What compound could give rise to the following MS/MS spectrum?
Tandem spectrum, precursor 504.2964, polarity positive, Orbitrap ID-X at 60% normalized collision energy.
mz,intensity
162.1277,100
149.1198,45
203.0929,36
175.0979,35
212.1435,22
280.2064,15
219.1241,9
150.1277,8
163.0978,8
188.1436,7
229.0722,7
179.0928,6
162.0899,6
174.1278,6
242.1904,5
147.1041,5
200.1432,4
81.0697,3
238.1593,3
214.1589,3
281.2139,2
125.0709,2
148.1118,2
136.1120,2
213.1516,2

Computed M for [M+H]+: 504.2964 - 1.0073 = 503.2891
5 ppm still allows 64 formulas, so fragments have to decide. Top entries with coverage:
C24H38ClN9O +0.7 ppm, 100%
C23H38N9O2P +1.0 ppm, 100%
C29H37N5O3 -1.0 ppm, 100%
C20H39FN9O3P -1.2 ppm, 100%
C24H40F3N5OS -2.9 ppm, 95%
Fragment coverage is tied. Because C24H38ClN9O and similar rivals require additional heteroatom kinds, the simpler C29H37N5O3 is chosen (-1.0 ppm; RDBE 14).
Given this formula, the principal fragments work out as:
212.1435 C15H18N+, loss of C14H20N4O3
203.0929 C10H11N4O+, loss of C19H27NO2
175.0979 C9H11N4+, loss of C20H27NO3
162.1277 C11H16N+, loss of C18H22N4O3
149.1198 C10H15N+, loss of C19H23N4O3
Fragment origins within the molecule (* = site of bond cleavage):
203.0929 *C(O)=C(*)Cc1nc2nc(C)cc(C)n2n1
162.1277 *CCc1cc(CC)nc(CC)c1
149.1198 *Cc1cc(CC)nc(CC)c1
Name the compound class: Triazolopyrimidines
So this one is Filibuvir, C29H37N5O3, with SMILES CCc1cc(CCC2(C3CCCC3)CC(O)=C(Cc3nc4nc(C)cc(C)n4n3)C(=O)O2)cc(CC)n1.
